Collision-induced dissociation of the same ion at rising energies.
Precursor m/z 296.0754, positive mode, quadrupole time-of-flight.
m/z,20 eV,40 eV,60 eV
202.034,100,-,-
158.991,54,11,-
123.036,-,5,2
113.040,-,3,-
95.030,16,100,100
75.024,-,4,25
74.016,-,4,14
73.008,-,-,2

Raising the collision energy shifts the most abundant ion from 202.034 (C8H9FNO2S+) to 95.030 (C6H4F+).
What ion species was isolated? [M+H]+. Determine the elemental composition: C14H14FNO3S. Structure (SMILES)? c1ccccc1OCCNS(=O)(=O)c1cccc(F)c1. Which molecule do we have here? 3-fluoro-N-(2-phenoxyethyl)benzene-1-sulfonamide.
